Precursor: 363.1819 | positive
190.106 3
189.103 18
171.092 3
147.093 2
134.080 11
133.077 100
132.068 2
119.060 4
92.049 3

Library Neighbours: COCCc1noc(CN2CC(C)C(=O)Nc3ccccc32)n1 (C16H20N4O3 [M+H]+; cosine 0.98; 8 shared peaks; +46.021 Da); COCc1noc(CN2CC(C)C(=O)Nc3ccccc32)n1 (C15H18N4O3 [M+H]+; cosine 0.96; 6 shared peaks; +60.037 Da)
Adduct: [M+H]+
Formula: C21H22N4O2
Fragments: 189.103 C11H13N2O+; 171.092 C11H11N2+; 133.077 C8H9N2+; 119.060 C7H7N2+; 92.049 C6H6N+
Groups: lactam, aniline nitrogen, benzene ring
Smiles: CC1CN(Cc2nc(CCc3ccccc3)no2)c2ccccc2NC1=O
Name: 3-methyl-5-{[3-(2-phenylethyl)-1,2,4-oxadiazol-5-yl]methyl}-2,3,4,5-tetrahydro-1H-1,5-benzodiazepin-2-one
Instrument: Bruker timsTOF Pro 2
Collision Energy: 40 eV
Ccs: 177.8
